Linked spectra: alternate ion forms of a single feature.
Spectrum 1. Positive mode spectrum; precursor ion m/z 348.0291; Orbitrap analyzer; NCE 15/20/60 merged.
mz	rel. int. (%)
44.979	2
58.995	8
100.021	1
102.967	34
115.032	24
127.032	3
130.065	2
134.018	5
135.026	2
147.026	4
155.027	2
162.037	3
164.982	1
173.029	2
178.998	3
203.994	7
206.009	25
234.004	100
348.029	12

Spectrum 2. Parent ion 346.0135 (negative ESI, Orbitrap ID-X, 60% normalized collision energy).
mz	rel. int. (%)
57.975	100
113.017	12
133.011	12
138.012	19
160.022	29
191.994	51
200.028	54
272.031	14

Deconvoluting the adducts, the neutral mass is 347.0218 from 348.0291 as [M+H]+, 347.0208 from 346.0135 as [M-H]-.
1. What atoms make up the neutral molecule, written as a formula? C15H13N3OS3
2. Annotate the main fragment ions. from the [M+H]+ precursor, 234.004 C11H8NOS2+; 206.009 C10H8NS2+; 203.994 C10H6NS2+; 115.032 C4H7N2S+; 58.995 C2H3S+
3. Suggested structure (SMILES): Cc1csc(NC(=O)CSc2nc(-c3ccccc3)cs2)n1
